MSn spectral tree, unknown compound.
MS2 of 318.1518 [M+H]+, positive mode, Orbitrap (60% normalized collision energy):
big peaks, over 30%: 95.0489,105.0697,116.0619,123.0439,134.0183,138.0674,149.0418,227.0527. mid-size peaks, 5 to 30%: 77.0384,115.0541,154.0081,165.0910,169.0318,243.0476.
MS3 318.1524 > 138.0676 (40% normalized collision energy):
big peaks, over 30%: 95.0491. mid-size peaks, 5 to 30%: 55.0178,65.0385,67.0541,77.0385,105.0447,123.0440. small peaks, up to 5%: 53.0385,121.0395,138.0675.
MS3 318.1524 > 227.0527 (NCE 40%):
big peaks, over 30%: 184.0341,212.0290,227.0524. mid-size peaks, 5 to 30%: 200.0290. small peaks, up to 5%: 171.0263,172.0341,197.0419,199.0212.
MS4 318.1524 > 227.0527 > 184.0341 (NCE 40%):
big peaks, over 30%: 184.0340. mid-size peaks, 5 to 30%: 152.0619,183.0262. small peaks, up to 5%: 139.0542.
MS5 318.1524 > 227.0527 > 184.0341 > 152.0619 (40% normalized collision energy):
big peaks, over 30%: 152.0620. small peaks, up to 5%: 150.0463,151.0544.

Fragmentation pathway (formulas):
C18H24NO2S+ -(C10H14NS)-> C8H10O2+
C18H24NO2S+ -(C4H13NO)-> C14H11OS+ -(C2H3O)-> C12H8S+ -(S)-> C12H8+
- Neutral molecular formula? C18H23NO2S
- In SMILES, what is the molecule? c1(Sc2ccccc2CC(C)NC)ccc(OC)c(OC)c1
